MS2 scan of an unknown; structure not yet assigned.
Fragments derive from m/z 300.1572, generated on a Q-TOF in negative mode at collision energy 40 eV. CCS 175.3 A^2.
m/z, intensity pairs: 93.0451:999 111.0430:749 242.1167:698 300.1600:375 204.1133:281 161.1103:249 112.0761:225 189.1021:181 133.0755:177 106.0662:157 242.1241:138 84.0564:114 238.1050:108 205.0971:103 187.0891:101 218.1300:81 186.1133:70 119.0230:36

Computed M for [M-H]-: 300.1572 + 1.0073 = 301.1645
10 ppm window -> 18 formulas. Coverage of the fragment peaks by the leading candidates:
C14H19N7O -2.1 ppm, 89%
C13H23N3O5 +2.3 ppm, 78%
C11H20FN7O2 -5.9 ppm, 81%
C14H24FN3OS +6.9 ppm, 89%
C12H24N5O2P -7.6 ppm, 91%
Equal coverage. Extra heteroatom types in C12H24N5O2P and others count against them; C14H19N7O stands (-2.1 ppm, RDBE 9).
Proposed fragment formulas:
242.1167 C11H12N7-, loss of C3H6O
205.0971 C9H11N5O-, loss of C5H7N2
204.1133 C11H14N3O-, loss of C3H4N4
189.1021 C11H13N2O-, loss of C3H5N5
161.1103 C10H13N2-, loss of C4H5N5O
133.0755 C8H9N2-, loss of C6H9N5O
112.0761 C6H10NO-, loss of C8H8N6
106.0662 C7H8N-, loss of C7H10N6O
93.0451 C5H5N2-, loss of C9H13N5O
In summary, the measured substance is C(=O)(NCc1nnnn1C)C1CN(c2ccccn2)CC1C, of composition C14H19N7O.
